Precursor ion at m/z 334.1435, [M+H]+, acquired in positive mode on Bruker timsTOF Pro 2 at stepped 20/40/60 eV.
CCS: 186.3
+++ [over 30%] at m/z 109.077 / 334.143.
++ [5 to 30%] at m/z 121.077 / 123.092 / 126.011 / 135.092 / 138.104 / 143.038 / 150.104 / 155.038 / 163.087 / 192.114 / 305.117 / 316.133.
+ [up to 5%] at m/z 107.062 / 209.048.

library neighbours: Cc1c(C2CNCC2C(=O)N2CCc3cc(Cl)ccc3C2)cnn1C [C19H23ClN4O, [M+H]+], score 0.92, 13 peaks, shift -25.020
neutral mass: 333.1356
candidate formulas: C16H20ClN5O (+1.8 ppm), C8H24ClN7O3S (+3.7 ppm), C16H25ClFNOS (+9.9 ppm); 54 CHNOPSFCl formulas within 10 ppm
formula: C16H20ClN5O
fragments: 305.117 C15H18ClN4O+, 192.114 C10H14N3O+, 109.077 C6H9N2+
smiles: Cc1c(C2CNCC2C(=O)NCc2ccc(Cl)cn2)cnn1C
name: (3R,4S)-N-[(5-chloropyridin-2-yl)methyl]-4-(1,5-dimethyl-1H-pyrazol-4-yl)pyrrolidine-3-carboxamide
